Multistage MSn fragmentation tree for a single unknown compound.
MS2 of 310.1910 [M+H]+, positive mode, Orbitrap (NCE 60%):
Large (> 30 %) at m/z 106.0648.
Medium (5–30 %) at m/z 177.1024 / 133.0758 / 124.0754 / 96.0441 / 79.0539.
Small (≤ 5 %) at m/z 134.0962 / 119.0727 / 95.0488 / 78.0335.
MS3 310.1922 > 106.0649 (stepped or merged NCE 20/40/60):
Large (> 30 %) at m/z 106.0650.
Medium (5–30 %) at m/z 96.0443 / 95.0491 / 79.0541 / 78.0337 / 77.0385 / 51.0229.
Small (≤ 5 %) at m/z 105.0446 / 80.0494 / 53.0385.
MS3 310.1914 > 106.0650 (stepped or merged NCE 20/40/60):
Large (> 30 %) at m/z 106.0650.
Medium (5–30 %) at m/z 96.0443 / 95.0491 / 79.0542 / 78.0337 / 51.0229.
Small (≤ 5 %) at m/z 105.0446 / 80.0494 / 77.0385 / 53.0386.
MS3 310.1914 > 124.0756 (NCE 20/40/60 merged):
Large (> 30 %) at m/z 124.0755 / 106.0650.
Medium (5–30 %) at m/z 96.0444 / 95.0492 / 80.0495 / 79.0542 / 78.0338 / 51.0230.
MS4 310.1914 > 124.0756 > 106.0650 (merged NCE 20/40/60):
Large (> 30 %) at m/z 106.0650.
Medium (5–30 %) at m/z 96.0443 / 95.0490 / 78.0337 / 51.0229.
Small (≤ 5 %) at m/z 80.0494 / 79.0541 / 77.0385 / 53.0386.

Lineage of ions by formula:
C19H24N3O+ -(C12H16N2O)-> C7H8N+
C19H24N3O+ -(C12H16N2O)-> C7H8N+
{"formula": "C19H23N3O", "smiles": "CCc1cccnc1C(=O)N1CCN(c2cccc(C)c2)CC1"}
